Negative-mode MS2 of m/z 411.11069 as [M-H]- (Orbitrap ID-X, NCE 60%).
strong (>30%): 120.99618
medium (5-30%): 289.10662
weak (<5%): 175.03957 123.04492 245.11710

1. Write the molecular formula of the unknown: C19H24O8S
2. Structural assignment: CC1CCCC(SCC(O)C(=O)O)CC(=O)c2c(O)cc(O)cc2CC(=O)O1
3. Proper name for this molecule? Sumalarin C
